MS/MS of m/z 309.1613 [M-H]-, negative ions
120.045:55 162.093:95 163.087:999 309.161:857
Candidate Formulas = C19H22N2O2 (+1.4 ppm), C9H23FN8OS (-4.4 ppm), C13H27ClN2O4 (+8.5 ppm); 25 CHNOPSFCl formulas within 10 ppm
Formula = C19H22N2O2
Fragments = 163.087 C9H11N2O-; 162.093 C10H12NO-; 120.045 C7H6NO-
Smiles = CC(CC(=O)NCCNC(=O)c1ccccc1)c1ccccc1
Name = 3-phenyl-N-[2-(phenylformamido)ethyl]butanamide
Instrument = Bruker timsTOF Pro 2
Collision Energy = 20 eV
Ccs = 178.4
